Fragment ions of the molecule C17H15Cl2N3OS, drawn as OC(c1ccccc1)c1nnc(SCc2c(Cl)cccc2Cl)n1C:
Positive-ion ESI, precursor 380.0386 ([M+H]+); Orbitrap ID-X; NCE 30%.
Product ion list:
**intense** 158.9762 [C7H5Cl2+], 203.0511 [C10H9N3S+], 362.0275 [C17H14Cl2N3S+]
**moderate** 380.0383 [C17H16Cl2N3OS+], 273.9966 [C10H10Cl2N3S+]
**faint** 327.0591 [C17H14ClN3S+], 221.0619, 190.9483 [C7H5Cl2S+], 204.0585 [C10H10N3S+]
